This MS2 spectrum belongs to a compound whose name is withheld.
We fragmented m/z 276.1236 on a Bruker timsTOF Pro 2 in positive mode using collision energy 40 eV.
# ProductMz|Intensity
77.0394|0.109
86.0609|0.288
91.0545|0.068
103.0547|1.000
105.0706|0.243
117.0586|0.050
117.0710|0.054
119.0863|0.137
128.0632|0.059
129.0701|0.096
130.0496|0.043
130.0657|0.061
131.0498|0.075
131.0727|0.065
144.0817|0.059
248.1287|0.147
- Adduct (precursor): [M+H]+
- what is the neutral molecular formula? C15H17NO4
- SMILES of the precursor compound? O=C(O)CC1COCCN1C(=O)C1Cc2ccccc21
